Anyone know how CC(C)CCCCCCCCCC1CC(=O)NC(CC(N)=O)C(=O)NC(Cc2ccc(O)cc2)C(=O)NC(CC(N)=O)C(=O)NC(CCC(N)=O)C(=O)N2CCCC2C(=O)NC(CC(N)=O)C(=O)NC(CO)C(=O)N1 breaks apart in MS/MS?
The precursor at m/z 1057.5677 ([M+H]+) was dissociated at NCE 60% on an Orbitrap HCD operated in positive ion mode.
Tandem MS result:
mid, 5-30%: 70.028 [C3H4NO+]; 84.044; 87.055; 91.054 [C7H7+]; 125.071; 146.060; 167.082; 188.071; 212.103
high, above 30% of base peak: 70.065 [C4H8N+]; 136.076 [C8H10NO+]; 198.222
